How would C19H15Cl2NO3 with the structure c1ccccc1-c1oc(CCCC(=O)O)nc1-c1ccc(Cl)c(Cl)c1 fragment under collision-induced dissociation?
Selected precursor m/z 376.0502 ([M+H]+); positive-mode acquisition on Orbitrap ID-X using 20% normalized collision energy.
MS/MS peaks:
Large (> 30 %):
358.0399 [C19H14Cl2NO2+], 376.0510 [C19H16Cl2NO3+]
Medium (5–30 %):
172.9555, 105.0331
Small (≤ 5 %):
105.0695, 330.0454 [C18H14Cl2NO+]
